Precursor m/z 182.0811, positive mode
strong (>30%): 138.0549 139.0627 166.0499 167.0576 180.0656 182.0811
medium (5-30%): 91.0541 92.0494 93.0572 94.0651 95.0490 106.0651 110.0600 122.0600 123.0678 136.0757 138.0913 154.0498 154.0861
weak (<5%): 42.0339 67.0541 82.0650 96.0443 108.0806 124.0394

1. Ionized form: [M+H]+
2. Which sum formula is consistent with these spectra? C9H11NO3
3. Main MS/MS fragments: 167.0576 C8H9NO3+; 166.0499 C8H8NO3+; 139.0627 C7H9NO2+; 138.0549 C7H8NO2+; 94.0651 C6H8N+
4. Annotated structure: CCc1cc(C(=O)O)cn(C)c1=O
5. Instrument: Orbitrap ID-X
6. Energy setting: NCE 45
